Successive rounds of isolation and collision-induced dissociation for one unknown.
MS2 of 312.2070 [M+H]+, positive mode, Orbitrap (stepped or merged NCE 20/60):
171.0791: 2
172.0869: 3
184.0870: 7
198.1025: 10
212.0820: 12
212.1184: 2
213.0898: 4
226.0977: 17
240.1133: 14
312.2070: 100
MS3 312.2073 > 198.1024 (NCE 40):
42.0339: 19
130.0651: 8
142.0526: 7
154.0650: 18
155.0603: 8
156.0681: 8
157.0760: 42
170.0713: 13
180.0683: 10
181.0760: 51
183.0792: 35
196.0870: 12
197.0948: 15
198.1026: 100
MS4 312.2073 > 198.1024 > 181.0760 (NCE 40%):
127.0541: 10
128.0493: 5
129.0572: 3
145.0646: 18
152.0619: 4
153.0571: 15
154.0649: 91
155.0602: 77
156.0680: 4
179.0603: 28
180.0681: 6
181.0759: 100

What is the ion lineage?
C19H26N3O+ -(C7H14O)-> C12H12N3+ -(H3N)-> C12H9N2+
Formula: C19H25N3O
Class: Organoheterocyclic compounds > Pyridines and derivatives > 3-pyridinecarbonitriles
Smiles: CCCCCc1nc(N)c(C#N)c(-c2ccco2)c1CCCC
